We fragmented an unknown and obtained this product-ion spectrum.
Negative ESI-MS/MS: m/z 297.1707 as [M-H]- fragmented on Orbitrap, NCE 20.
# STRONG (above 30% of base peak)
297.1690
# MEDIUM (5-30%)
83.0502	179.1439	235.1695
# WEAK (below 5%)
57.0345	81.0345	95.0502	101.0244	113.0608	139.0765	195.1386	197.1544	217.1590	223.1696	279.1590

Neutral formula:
C16H26O5
Candidate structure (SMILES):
CC(O)CCCC=CC1CC(O)CC1C(O)C=CC(=O)O
State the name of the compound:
4-Epi-7-epi-brefeldin A seco-acid
Reported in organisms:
Penicillium dodgei
